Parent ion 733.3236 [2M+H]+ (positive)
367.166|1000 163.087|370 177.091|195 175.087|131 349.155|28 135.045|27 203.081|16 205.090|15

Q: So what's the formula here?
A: C21H22N2O4
Q: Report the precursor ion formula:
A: C42H45N4O8+
Q: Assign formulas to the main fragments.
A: 367.166 C21H23N2O4+, 177.091 C11H13O2+, 175.087 C10H11N2O+, 163.087 C9H11N2O+
Q: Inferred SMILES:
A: CC1(C)Cc2cccc(OCC(=O)Nc3ccc4c(c3)NC(=O)CC4)c2O1
Q: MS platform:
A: Bruker timsTOF Pro 2
Q: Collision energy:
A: 40 eV
Q: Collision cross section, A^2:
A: 274.6
